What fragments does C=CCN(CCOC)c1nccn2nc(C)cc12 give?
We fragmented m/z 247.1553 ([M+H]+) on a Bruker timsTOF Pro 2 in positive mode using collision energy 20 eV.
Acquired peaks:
m/z 148.0749 | ab 1.00,
m/z 161.0827 | ab 0.04,
m/z 173.0826 | ab 0.06,
m/z 174.0907 | ab 0.15,
m/z 205.1091 | ab 0.03,
m/z 206.1168 | ab 0.09,
m/z 215.1296 | ab 0.30,
m/z 247.1560 | ab 0.75
